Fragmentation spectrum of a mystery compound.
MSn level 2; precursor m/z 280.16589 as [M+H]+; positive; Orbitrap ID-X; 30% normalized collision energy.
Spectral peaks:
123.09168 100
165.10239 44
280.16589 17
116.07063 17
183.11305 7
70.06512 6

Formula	C14H21N3O3
Groups	carboxylic acid, amide, pyrrolidine, pyrazole
Smiles	Cc1nn(C)c(C)c1CCC(=O)N1CCCC1C(=O)O
